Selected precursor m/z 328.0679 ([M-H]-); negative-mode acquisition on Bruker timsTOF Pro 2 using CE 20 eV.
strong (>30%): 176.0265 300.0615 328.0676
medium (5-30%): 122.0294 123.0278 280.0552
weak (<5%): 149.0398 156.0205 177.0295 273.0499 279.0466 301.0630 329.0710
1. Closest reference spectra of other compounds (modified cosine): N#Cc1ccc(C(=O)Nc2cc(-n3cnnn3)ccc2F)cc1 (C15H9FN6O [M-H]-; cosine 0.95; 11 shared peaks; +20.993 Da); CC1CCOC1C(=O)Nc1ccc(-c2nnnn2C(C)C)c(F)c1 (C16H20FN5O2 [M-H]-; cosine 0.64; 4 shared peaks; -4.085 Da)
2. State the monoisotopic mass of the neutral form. 329.0747
3. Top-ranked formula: C15H12FN5OS
4. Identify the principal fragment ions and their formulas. 123.0278 C7H7S-
5. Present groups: amide, benzene ring, thiophene, aryl fluoride
6. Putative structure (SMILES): O=C(Nc1cc(-n2cnnn2)ccc1F)c1sccc1C1CC1
7. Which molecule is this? 3-cyclopropyl-N-[2-fluoro-5-(1H-1,2,3,4-tetrazol-1-yl)phenyl]thiophene-2-carboxamide
